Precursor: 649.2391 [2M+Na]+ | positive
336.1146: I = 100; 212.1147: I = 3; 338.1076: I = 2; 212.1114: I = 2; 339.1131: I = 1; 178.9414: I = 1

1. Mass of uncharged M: 313.1249
2. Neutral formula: C17H19N3OS
3. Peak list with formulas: 336.1146 C17H19N3NaOS+
4. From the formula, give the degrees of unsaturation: 10
5. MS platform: Bruker timsTOF Pro 2
6. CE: 20/40/60 eV combined
7. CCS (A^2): 241.3
